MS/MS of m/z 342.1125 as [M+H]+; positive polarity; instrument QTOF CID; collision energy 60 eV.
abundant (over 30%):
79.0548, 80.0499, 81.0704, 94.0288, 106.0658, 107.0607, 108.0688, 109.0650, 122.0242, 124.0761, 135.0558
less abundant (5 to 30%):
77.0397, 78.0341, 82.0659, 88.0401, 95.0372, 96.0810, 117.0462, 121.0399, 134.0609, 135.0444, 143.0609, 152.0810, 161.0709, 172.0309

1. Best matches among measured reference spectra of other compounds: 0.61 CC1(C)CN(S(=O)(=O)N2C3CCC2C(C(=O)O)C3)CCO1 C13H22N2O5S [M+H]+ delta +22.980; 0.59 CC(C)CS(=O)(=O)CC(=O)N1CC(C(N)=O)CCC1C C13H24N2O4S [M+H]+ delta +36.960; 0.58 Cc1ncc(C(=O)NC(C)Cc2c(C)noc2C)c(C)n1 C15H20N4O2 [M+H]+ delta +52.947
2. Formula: C14H19N3O5S
3. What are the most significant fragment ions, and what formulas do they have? 124.0761 C7H10NO+, 109.0650 C7H9O+, 81.0704 C6H9+, 80.0499 C5H6N+, 79.0548 C6H7+
4. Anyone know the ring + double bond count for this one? 7
5. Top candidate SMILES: CNS(=O)(=O)c1ccc(C(=O)NC2(C)CC(C)(C)OC2=O)cn1
